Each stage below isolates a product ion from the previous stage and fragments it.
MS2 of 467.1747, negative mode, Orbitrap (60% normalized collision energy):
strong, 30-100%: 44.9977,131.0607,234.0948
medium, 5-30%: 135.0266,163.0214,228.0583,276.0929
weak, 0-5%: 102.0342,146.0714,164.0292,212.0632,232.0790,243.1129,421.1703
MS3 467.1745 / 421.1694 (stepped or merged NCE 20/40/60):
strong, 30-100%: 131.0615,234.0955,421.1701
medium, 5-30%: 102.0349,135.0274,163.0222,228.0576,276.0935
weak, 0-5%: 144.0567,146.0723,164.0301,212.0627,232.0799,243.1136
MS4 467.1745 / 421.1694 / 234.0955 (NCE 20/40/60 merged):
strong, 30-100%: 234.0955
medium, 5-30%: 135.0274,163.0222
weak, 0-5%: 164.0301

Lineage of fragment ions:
C24H27N4O4S-, minus CH2O2 gives C23H25N4O2S-, minus C10H9N3O gives C13H16NOS-
adduct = [M+HCOO]-
formula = C23H26N4O2S
smiles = Cn1c(CNC(=O)C2CCc3sc(C(=O)N4CCCC4)cc3C2)nc2ccccc21
